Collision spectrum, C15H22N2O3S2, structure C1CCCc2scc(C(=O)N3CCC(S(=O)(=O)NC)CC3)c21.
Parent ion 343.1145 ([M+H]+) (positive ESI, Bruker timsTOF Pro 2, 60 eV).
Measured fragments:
[165.0370,100%]
[137.0423,59%]
[97.0112,39%]
[103.0547,35%]
[135.0267,18%]
[91.0548,12%]
[77.0392,10%]
[93.0702,7%]
[122.0191,7%]
[109.0113,6%]
[79.0547,5%]
[70.9956,3%]
